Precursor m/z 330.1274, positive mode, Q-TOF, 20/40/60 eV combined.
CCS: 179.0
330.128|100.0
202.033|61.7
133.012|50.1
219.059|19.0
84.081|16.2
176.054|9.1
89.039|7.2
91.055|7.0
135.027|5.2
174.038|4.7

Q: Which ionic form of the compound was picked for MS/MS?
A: [M+H]+
Q: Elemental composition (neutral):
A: C17H19N3O2S
Q: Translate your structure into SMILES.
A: Cc1nc(-c2ccccc2)c(C(=O)NC2CCCCNC2=O)s1
